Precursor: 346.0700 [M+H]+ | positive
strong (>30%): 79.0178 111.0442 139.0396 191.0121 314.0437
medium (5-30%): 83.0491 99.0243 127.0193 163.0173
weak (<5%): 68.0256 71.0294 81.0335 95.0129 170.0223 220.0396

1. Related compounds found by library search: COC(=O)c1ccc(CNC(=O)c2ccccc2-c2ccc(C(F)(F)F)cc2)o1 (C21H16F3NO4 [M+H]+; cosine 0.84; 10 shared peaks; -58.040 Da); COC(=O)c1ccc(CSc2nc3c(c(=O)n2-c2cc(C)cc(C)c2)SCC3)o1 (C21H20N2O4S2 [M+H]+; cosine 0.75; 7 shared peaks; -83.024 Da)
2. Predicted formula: C15H11F4NO4
3. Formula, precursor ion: C15H12F4NO4+
4. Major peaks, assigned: 314.0437 C14H8F4NO3+; 111.0442 C6H7O2+; 83.0491 C5H7O+; 79.0178 C5H3O+; 68.0256 C4H4O+
5. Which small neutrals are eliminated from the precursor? CH4O (methanol) to 314.0437
6. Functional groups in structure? ester; amide; methoxy; benzene ring; furan; trifluoromethyl; aryl fluoride
7. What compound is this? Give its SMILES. COC(=O)c1ccc(CNC(=O)c2ccc(F)cc2C(F)(F)F)o1
8. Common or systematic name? methyl 5-({[4-fluoro-2-(trifluoromethyl)phenyl]formamido}methyl)furan-2-carboxylate
9. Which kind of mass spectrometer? Bruker timsTOF Pro 2
10. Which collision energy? stepped 20/40/60 eV
11. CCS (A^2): 172.5
